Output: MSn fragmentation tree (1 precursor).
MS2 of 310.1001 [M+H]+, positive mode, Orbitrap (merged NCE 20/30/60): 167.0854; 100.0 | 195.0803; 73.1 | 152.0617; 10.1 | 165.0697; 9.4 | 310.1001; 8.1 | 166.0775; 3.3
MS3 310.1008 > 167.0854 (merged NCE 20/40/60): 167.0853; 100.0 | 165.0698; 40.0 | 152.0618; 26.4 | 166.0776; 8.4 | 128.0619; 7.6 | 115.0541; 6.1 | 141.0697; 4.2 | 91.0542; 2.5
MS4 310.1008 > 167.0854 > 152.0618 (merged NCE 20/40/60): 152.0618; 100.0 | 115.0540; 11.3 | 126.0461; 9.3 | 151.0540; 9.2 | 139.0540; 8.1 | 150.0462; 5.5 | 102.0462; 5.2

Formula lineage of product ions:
C17H16N3OS+ -(C4H5N3OS)-> C13H11+ -(CH3)-> C12H8+
Formula: C17H15N3OS
Smiles: Cn1cnnc1SCc1ccc(C(=O)c2ccccc2)cc1
Name: (4-{[(4-methyl-4H-1,2,4-triazol-3-yl)sulfanyl]methyl}phenyl)(phenyl)methanone
